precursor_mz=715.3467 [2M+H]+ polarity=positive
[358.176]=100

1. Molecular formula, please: C19H23N3O4
2. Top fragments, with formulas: 358.176 C19H24N3O4+
3. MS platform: Bruker timsTOF Pro 2
4. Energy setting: 20 eV
5. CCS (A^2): 246.3
